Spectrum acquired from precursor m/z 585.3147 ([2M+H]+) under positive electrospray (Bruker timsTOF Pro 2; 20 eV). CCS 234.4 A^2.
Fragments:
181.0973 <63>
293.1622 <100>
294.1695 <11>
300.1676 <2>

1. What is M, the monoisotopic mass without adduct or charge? 292.1535
2. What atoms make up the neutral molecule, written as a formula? C14H20N4O3
3. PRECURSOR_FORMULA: C28H41N8O6+
4. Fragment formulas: 293.1622 C14H21N4O3+; 181.0973 C9H13N2O2+
5. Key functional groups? tertiary amine, morpholine
6. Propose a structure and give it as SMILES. Cc1cc(CN2CCOCC2c2nnc(C(C)C)o2)on1
7. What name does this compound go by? 4-[(3-methyl-1,2-oxazol-5-yl)methyl]-3-[5-(propan-2-yl)-1,3,4-oxadiazol-2-yl]morpholine
